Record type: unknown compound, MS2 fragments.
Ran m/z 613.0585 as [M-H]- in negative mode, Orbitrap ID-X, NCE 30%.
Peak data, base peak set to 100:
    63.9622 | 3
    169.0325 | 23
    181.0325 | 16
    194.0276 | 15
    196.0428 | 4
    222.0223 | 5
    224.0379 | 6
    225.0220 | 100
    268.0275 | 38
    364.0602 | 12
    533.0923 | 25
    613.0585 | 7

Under [M-H]-, neutral M equals 613.0585 + 1.0073 = 614.0658 Da.
Even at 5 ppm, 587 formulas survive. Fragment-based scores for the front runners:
C22H23ClN6O9S2 +0.2 ppm, 100%
C33H24Cl2N2O2S2 +0.2 ppm, 100%
C19H32ClO14PS2 -0.3 ppm, 100%
C29H24Cl2N2O7S -3.8 ppm, 100%
On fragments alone C29H24Cl2N2O7S and C22H23ClN6O9S2 are a draw. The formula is C29H24Cl2N2O7S (-3.8 ppm, RDBE 18).
Major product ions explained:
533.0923 C28H22ClN2O5S-, loss of CHClO2
268.0275 C11H10NO5S-, loss of C18H13Cl2NO2
224.0379 C10H10NO3S-, loss of C19H13Cl2NO4
222.0223 C10H8NO3S-, loss of C19H15Cl2NO4
196.0428 C9H10NO2S-, loss of C20H13Cl2NO5
194.0276 C9H8NO2S-, loss of C20H15Cl2NO5
181.0325 C9H9O2S-, loss of C20H14Cl2N2O5
169.0325 C8H9O2S-, loss of C21H14Cl2N2O5
63.9622 O2S-, loss of C29H23Cl2N2O5
Fragmentation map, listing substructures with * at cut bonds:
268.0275 *C(=O)NC(Cc1cccc(S(C)(=O)=O)c1)C(=O)O
196.0428 *NC(*)Cc1cccc(S(C)(=O)=O)c1
194.0276 *NC(*)Cc1cccc(S(C)(=O)=O)c1
181.0325 *C(*)Cc1cccc(S(C)(=O)=O)c1
Compound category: Carboxylic acids and derivatives / Amino acids, peptides, and analogues
Confirmed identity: Lifitegrast, C29H24Cl2N2O7S, C(=O)(NC(Cc1cccc(S(C)(=O)=O)c1)C(=O)O)c1c(Cl)cc2c(c1Cl)CCN(C(=O)c1ccc3ccoc3c1)C2
